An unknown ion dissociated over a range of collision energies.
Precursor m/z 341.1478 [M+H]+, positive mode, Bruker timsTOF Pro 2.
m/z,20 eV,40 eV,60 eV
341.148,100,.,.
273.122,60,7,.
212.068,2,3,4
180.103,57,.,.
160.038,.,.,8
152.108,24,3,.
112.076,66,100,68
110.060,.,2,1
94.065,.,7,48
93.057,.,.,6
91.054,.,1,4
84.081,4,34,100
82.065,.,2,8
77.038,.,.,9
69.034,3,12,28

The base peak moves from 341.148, C17H20F3N2O2+, at the lowest energy to 84.081, C5H10N+, at the highest.
Assign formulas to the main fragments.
273.122 C13H16F3N2O+, 180.103 C10H14NO2+, 152.108 C9H14NO+, 112.076 C6H10NO+, 94.065 C6H8N+, 84.081 C5H10N+, 69.034 C4H5O+
What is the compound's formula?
C17H19F3N2O2
Which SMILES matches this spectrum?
O=C(Nc1cccc(C(F)(F)F)c1)C1CCN(C(=O)C2CC2)CC1
